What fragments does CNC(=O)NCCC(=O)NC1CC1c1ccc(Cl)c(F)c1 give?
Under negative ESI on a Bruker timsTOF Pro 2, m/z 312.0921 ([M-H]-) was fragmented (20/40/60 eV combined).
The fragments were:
{"peaks": [[108.9853,3,"C6H2Cl-"],[127.0506,4,"C5H7N2O2-"],[128.0510,2,"C9H6N-"],[128.9915,7,"C6H3ClF-"],[165.0109,4],[184.0337,7,"C9H8ClFN-"],[226.0446,2,"C11H10ClFNO-"],[235.0647,3,"C12H12ClN2O-"],[238.0442,22,"C12H10ClFNO-"],[255.0704,100,"C12H13ClFN2O-"]]}
